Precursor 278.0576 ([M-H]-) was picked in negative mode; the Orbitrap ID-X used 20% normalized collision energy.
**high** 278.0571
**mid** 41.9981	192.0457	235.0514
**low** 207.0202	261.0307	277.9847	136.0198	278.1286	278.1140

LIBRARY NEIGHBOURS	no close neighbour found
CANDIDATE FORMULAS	C7H11ClFN7O2 (+0.7 ppm), C9H15Cl2N5O (-1.8 ppm), C7H10F5N3O3 (+2.3 ppm), C12H10FN3O4 (-2.4 ppm); 17 CHNOPSFCl formulas within 5 ppm
FORMULA	C12H10FN3O4
FRAGMENTS	235.0514 C11H8FN2O3-, 192.0457 C10H7FNO2-, 41.9981 CNO-
NEUTRAL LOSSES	CHNO (isocyanic acid) to 235.0514
DIAGNOSTIC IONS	41.9981 = cyanate
CLASS	Azolidines / Imidazolidines
SMILES	NC(=O)C1CC2(NC(=O)NC2=O)c2cc(F)ccc2O1
NAME	Fidarestat
